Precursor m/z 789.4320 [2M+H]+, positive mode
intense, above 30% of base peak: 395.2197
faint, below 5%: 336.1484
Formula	C21H26N6O2
Fragments	395.2197 C21H27N6O2+
Instrument	Bruker timsTOF Pro 2
Collision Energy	20 eV
Ccs	271.3
